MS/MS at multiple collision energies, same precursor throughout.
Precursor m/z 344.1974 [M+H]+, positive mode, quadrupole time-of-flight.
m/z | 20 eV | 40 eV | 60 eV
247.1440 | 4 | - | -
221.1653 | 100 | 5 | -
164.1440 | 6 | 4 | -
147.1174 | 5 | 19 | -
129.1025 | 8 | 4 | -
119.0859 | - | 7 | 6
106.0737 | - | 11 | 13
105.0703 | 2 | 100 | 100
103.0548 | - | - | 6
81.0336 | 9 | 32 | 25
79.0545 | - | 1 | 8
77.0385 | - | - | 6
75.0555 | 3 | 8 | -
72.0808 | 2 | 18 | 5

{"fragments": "221.1653 C13H21N2O+, 147.1174 C11H15+, 81.0336 C5H5O+, 72.0808 C4H10N+", "formula": "C19H25N3O3", "smiles": "Cc1ccccc1C(C)(C)CNC(=O)CNC(=O)NCc1ccco1", "name": "2-({[(furan-2-yl)methyl]carbamoyl}amino)-N-[2-methyl-2-(2-methylphenyl)propyl]acetamide"}
